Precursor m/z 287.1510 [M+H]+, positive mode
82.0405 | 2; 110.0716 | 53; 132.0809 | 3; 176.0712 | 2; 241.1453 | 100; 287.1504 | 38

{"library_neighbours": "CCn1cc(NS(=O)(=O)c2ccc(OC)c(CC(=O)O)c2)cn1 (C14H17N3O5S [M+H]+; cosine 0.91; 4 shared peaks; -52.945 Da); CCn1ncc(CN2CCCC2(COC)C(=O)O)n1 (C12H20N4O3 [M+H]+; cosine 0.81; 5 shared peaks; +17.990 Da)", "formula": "C15H18N4O2", "fragments": "241.1453 C14H17N4+, 132.0809 C9H10N+, 110.0716 C5H8N3+", "name": "2-[(1-ethyl-1H-1,2,3-triazol-4-yl)methyl]-1,2,3,4-tetrahydroisoquinoline-1-carboxylic acid", "smiles": "CCn1cc(CN2CCc3ccccc3C2C(=O)O)nn1", "instrument": "Bruker timsTOF Pro 2", "collision_energy": "20 eV"}
